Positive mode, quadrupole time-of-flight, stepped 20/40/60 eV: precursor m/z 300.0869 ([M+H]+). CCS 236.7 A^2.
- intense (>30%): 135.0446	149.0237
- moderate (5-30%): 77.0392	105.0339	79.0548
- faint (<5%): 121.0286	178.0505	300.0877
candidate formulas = C16H13NO5 (+0.8 ppm), C17H17NS2 (-2.1 ppm), C13H14FNO6 (-3.0 ppm), C9H15F6NOS (+5.9 ppm); 43 CHNOPSFCl formulas within 10 ppm
formula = C16H13NO5
fragments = 149.0237 C8H5O3+, 135.0446 C8H7O2+, 77.0392 C6H5+
diagnostic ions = 105.0339 = benzoyl; 77.0392 = phenyl
rdbe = 11
smiles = c1cc(C(=O)NCc2cccc3c2OCO3)ccc1C(=O)O
